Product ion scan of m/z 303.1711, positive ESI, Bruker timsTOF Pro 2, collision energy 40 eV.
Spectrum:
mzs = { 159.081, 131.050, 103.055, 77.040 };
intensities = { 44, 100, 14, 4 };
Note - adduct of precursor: [M+H]+. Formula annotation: C17H22N2O3. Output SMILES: CNC(=O)C1CN(C(=O)c2ccc(C3CCC3)cc2)CCO1. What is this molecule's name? 4-(4-cyclobutylbenzoyl)-N-methylmorpholine-2-carboxamide.
